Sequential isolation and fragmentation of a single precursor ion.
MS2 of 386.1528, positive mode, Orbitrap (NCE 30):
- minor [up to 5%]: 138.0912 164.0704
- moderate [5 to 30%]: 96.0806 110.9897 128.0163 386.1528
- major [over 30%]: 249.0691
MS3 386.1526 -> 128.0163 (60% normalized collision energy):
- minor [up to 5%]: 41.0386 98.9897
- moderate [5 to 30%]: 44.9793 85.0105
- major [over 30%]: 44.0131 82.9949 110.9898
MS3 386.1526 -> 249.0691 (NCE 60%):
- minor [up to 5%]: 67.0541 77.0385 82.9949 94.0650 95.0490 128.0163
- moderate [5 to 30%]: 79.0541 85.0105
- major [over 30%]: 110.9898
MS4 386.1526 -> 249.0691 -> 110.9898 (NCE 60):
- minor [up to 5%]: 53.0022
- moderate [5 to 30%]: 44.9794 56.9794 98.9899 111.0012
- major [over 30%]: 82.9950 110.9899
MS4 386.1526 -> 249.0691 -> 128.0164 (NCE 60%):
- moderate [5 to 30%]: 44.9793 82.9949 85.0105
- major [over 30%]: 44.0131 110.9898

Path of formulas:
C20H24N3O3S+ -(C15H18N2O2)-> C5H6NOS+
C20H24N3O3S+ -(C8H11NO)-> C12H13N2O2S+ -(C7H10N2O)-> C5H3OS+
C20H24N3O3S+ -(C8H11NO)-> C12H13N2O2S+ -(C7H7NO)-> C5H6NOS+
Precursor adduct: [M+H]+. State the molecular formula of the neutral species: C20H23N3O3S. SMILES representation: COc1ccc(C)cc1NC(=O)N1CC2CC(NC(=O)c3cccs3)C1C2.
